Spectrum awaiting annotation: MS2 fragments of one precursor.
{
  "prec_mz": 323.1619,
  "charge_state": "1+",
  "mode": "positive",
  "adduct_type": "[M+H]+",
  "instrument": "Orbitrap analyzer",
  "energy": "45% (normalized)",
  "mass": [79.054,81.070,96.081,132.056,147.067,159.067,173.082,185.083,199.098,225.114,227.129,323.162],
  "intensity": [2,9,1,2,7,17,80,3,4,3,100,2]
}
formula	C17H18N6O
rdbe	12
groups	aniline nitrogen; pyridine; piperidine; pyrimidine
smiles	c12cccnc1ncnc2N1CCCC(COc2ncccn2)C1
